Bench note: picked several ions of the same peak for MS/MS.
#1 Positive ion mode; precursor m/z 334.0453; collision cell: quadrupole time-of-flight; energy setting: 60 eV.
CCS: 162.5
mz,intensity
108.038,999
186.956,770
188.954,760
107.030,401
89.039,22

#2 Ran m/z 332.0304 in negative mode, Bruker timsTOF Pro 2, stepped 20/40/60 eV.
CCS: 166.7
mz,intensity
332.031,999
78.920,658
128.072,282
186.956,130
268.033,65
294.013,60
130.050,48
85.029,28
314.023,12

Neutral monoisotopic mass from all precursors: 333.0380 from 334.0453 as [M+H]+; 333.0377 from 332.0304 as [M-H]-.
Predicted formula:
C13H17BrFNO3
Which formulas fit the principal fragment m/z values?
from the [M+H]+ precursor, 186.956 C7H5BrF+; 108.038 C7H5F+; 107.030 C7H4F+
Suggested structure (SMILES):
CCN(Cc1cc(Br)ccc1F)CC(C)(O)C(=O)O
